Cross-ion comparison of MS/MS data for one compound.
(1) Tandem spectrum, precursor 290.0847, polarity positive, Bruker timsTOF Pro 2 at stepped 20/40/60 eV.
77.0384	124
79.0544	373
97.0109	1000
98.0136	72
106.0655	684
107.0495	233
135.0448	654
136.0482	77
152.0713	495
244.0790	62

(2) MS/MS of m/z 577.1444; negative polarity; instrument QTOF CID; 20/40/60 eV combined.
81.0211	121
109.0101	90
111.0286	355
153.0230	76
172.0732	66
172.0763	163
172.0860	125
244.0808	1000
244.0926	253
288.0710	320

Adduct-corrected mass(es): 289.0774 from 290.0847 as [M+H]+, 289.0758 from 577.1444 as [2M-H]-.
formula: C15H15NO3S
fragments: from the [2M-H]- precursor, 288.0710 C15H14NO3S-; 244.0808 C14H14NOS-; 172.0763 C11H10NO-; 111.0286 C6H7S-; 109.0101 C6H5S-
smiles: O=C(CCc1cccs1)NC(C(=O)O)c1ccccc1
